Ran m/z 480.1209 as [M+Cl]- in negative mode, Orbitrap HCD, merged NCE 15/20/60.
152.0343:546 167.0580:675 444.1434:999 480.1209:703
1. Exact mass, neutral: 445.1517
2. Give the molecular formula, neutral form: C21H24ClN5O4
3. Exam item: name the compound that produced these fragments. 1-{6-CHLORO-[1,2,4]TRIAZOLO[4,3-A]PYRIDIN-3-YL}-N-(3,4,5-TRIMETHOXYPHENYL)PIPERIDINE-3-CARBOXAMIDE
4. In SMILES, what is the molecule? COc1cc(NC(=O)C2CCCN(c3nnc4ccc(Cl)cn34)C2)cc(OC)c1OC
